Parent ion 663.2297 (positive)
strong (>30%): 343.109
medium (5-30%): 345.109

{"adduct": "[2M+Na]+", "neutral_mass": "320.1195", "formula": "C16H20N2O3S", "instrument": "Bruker timsTOF Pro 2", "collision_energy": "20/40/60 eV combined", "ccs": "249.8"}
